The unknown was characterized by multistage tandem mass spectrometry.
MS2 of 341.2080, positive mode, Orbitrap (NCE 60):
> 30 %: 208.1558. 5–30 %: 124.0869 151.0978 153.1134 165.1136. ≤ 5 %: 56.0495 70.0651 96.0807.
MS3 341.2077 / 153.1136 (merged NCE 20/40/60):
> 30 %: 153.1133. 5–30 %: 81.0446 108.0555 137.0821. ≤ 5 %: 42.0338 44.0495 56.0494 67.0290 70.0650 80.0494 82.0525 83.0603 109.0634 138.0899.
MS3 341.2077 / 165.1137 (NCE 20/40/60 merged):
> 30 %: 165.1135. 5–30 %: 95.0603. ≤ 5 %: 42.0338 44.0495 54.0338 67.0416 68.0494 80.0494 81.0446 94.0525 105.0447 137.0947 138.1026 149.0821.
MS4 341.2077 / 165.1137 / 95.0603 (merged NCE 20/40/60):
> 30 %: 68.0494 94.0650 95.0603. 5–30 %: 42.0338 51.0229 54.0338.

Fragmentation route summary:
C18H25N6O+, minus C11H12N2O gives C7H13N4+
C18H25N6O+, minus C10H12N2O gives C8H13N4+, minus C3H6N2 gives C5H7N2+
{"adduct": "[M+H]+", "formula": "C18H24N6O", "smiles": "Cc1cccc(NC(=O)N2CCN(c3cnnc(N(C)C)c3)CC2)c1"}
